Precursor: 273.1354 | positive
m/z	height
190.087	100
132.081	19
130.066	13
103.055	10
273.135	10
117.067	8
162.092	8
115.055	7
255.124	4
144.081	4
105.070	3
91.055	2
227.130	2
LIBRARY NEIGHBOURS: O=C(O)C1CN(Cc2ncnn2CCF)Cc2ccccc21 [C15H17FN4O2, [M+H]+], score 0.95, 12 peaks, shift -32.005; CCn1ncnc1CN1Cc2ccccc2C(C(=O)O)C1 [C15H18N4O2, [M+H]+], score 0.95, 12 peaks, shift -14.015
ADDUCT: [M+H]+
FORMULA: C14H16N4O2
FRAGMENTS: 190.087 C11H12NO2+; 162.092 C10H12NO+; 132.081 C9H10N+; 130.066 C9H8N+; 103.055 C8H7+
DIAGNOSTIC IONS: 91.055 = benzyl/tropylium
GROUPS: carboxylic acid; tertiary amine; benzene ring
SMILES: c1nc(CN2Cc3ccccc3C(C(=O)O)C2)n(C)n1
INSTRUMENT: Bruker timsTOF Pro 2
COLLISION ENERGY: stepped 20/40/60 eV
